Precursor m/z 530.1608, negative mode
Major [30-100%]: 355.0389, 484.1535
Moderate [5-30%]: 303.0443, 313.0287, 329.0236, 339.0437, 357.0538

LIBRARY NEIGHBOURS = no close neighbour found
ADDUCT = [M+HCOO]-
FORMULA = C24H25ClFN5O3
NEUTRAL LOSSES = CH2O2 (formic acid from the adduct) to 484.1535
NAME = Canertinib
SMILES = C=CC(=O)Nc1cc2c(Nc3ccc(F)c(Cl)c3)ncnc2cc1OCCCN1CCOCC1
INSTRUMENT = Orbitrap ID-X, MSn scans merged into one pseudo-MS2
COLLISION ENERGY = stepped or merged NCE 20/30/40/60
